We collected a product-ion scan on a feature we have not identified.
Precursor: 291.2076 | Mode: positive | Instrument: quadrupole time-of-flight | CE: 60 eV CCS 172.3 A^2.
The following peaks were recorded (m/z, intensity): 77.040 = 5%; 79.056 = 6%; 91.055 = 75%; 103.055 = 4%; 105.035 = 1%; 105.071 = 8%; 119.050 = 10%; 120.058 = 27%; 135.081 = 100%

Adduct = [M+H]+
Neutral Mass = 290.1994
Precursor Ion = C17H27N2O2+
Fragments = 135.081 C9H11O+, 120.058 C8H8O+, 91.055 C7H7+
Diagnostic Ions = 91.055 = benzyl/tropylium; 77.040 = phenyl
Formula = C17H26N2O2
Rdbe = 6
Groups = amide, methoxy, tertiary amine, benzene ring, piperidine
Smiles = COc1ccc(CN2CCC(CNC(C)=O)CC2)cc1C
